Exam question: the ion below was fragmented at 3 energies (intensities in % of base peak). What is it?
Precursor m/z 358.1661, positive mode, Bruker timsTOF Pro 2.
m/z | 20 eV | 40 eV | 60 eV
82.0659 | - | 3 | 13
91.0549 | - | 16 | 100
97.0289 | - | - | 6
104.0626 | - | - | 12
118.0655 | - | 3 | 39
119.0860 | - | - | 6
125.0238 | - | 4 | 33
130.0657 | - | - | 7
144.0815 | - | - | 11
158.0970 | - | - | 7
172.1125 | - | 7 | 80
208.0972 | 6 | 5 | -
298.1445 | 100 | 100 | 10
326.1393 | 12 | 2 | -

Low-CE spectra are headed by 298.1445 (C18H20NO3+); high-CE spectra are headed by 91.0549 (C7H7+).
{"adduct": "[M+H]+", "formula": "C20H23NO5", "smiles": "COC(C(=O)N1CCC(Cc2occc2C(=O)O)CC1)c1ccccc1"}
